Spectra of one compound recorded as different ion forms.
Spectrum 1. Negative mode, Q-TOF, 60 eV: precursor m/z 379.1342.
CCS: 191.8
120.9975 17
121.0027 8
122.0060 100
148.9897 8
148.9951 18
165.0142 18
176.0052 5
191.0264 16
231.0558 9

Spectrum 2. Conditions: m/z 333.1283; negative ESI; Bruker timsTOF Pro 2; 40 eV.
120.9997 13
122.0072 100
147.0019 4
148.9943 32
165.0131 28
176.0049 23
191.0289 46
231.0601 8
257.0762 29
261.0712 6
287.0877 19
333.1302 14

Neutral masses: 334.1360 from 379.1342 as [M+HCOO]-; 334.1356 from 333.1283 as [M-H]-.
FORMULA	C17H22N2O3S
FRAGMENTS	from the [M-H]- precursor, 257.0762 C14H13N2OS-; 191.0289 C9H7N2OS-; 165.0131 C7H5N2OS-; 148.9943 C7H3NOS-; 122.0072 C6H4NS-
SMILES	CCOC1CC(NC(=O)c2cc3sccc3[nH]2)C12CCOCC2
